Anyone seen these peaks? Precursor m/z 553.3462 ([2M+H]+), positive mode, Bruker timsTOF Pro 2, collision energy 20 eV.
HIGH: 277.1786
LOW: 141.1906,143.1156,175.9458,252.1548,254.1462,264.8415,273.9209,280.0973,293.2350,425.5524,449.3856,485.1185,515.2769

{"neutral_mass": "276.1699", "formula": "C13H20N6O", "fragments": "277.1786 C13H21N6O+", "rdbe": "7", "smiles": "Cc1cc(NC(=O)NCCc2cn[nH]c2)nn1C(C)C", "name": "3-[5-methyl-1-(propan-2-yl)-1H-pyrazol-3-yl]-1-[2-(1H-pyrazol-4-yl)ethyl]urea"}
